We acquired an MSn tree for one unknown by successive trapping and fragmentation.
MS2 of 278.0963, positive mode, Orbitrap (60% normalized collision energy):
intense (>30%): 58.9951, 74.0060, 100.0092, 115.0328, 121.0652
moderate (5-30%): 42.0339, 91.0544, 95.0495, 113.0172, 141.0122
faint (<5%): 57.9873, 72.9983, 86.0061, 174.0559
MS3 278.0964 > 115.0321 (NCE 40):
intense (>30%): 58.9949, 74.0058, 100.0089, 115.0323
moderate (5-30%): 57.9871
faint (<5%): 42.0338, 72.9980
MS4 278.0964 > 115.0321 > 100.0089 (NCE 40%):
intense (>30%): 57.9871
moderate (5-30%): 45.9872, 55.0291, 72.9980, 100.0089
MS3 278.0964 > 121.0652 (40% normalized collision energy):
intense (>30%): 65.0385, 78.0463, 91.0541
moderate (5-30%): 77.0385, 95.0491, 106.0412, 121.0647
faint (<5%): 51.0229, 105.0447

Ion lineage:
C13H16N3O2S+ -(C9H9NO2)-> C4H7N2S+ -(CH3)-> C3H4N2S+
C13H16N3O2S+ -(C5H7N3OS)-> C8H9O+
1. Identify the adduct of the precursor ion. [M+H]+
2. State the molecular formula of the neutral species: C13H15N3O2S
3. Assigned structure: N(Cc1cccc(OC)c1)C(=O)c1cnc(NC)s1
